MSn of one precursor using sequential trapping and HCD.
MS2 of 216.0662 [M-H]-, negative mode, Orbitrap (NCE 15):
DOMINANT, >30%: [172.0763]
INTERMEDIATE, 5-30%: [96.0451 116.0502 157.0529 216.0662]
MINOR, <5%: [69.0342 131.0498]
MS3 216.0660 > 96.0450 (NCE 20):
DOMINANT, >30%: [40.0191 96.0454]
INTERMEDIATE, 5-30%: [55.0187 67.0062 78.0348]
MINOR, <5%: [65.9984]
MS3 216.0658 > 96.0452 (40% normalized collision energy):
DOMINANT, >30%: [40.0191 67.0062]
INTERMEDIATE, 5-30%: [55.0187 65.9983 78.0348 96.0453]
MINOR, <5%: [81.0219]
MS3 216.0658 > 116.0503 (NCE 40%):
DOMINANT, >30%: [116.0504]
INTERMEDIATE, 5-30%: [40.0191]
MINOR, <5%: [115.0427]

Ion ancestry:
C12H10NO3- -(C7H4O2)-> C5H6NO-
C12H10NO3- -(C7H4O2)-> C5H6NO-
C12H10NO3- -(C4H4O3)-> C8H6N-
Formula	C12H11NO3
Smiles	CCc1onc(-c2ccccc2)c1C(=O)O
